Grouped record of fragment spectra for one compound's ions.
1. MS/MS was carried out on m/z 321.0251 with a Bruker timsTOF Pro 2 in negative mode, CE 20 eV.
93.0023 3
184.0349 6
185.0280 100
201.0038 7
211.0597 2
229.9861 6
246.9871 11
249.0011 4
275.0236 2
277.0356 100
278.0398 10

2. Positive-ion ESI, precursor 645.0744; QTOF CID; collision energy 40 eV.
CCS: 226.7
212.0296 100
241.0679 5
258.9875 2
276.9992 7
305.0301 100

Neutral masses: 322.0324 from 321.0251 as [M-H]-; 322.0336 from 645.0744 as [2M+H]+.
What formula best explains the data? C15H14O4S2. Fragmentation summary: from the [2M+H]+ precursor, 305.0301 C15H13O3S2+, 276.9992 C13H9O3S2+, 212.0296 C13H8OS+. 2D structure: c1cccc(C(=O)O)c1Sc1ccc(S(=O)(=O)CC)cc1. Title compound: 2-{[4-(ethanesulfonyl)phenyl]sulfanyl}benzoic acid.
